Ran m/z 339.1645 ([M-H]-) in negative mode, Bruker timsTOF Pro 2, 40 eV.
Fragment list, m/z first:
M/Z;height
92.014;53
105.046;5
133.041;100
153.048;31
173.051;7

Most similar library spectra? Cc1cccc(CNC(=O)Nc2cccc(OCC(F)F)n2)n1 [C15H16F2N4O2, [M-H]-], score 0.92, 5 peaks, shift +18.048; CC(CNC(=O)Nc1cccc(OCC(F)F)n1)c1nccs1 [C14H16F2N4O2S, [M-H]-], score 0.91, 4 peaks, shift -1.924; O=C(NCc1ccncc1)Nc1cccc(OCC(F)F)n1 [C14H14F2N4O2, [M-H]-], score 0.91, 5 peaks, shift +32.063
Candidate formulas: C18H26ClFN2O (0.0 ppm), C16H22F2N4O2 (+2.0 ppm), C11H22F6N4O (+5.9 ppm), C19H29FS2 (+6.8 ppm), C22H20N4 (+8.8 ppm); 44 CHNOPSFCl formulas within 10 ppm
Best-fit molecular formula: C16H22F2N4O2
Label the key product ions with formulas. 133.041 C7H5N2O-; 105.046 C6H5N2-; 92.014 C5H2NO-
RDBE: 7
Structure, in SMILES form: O=C(Nc1cccc(OCC(F)F)n1)NC1CCN(C2CC2)CC1
Proposed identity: 1-(1-cyclopropylpiperidin-4-yl)-3-[6-(2,2-difluoroethoxy)pyridin-2-yl]urea
